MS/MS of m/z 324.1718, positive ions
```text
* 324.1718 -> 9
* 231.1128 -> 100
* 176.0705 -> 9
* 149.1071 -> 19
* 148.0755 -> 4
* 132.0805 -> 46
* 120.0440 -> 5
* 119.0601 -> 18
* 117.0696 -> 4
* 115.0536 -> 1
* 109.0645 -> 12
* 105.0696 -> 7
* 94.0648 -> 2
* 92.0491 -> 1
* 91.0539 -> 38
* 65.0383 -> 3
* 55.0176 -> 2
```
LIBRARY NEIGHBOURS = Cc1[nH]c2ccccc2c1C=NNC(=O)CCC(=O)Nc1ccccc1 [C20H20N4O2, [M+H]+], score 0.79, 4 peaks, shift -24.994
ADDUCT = [M+H]+
FORMULA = C19H21N3O2
FRAGMENTS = 231.1128 C13H15N2O2+; 132.0805 C9H10N+; 91.0539 C7H7+
GROUPS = amide, benzene ring
SMILES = Cc1ccc(C(C)=NNC(=O)CCC(=O)Nc2ccccc2)cc1
INSTRUMENT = Orbitrap ID-X
COLLISION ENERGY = NCE 15/20/60 merged
